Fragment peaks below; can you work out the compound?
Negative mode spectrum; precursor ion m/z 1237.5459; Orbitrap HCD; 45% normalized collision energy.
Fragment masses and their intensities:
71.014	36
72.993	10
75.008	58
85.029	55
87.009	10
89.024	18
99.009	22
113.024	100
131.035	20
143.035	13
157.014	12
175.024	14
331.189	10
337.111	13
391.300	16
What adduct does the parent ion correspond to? [M-H]-. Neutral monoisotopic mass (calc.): 1238.5568. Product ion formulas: 113.024 C5H5O3-; 99.009 C4H3O3-; 85.029 C4H5O2-; 75.008 C2H3O3-; 71.014 C3H3O2-. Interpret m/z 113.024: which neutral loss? C52H84O26. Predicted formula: C57H90O29. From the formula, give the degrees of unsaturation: 13. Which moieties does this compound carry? carboxylic acid; ester; alcohol; glycoside. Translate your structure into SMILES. CC1OC(OC2C(OC(=O)C34CCC(C)(C)CC3C3=CCC5C6(C)CC(O)C(OC7OC(C(=O)O)C(O)C(O)C7O)C(C)(CO)C6C(O)CC5(C)C3(C)CC4O)OC(CO)C2O)C(O)C(O)C1OC1OCC(O)C(OC2OCC(O)(CO)C2O)C1O.
